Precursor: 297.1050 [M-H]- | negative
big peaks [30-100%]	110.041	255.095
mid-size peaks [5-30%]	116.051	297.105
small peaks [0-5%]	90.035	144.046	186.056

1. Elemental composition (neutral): C17H15FN2O2
2. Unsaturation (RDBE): 11
3. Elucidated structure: CC(=O)N1c2ccccc2CC1C(=O)Nc1ccc(F)cc1
4. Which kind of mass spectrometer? Bruker timsTOF Pro 2
5. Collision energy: stepped 20/40/60 eV
6. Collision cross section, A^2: 169.9
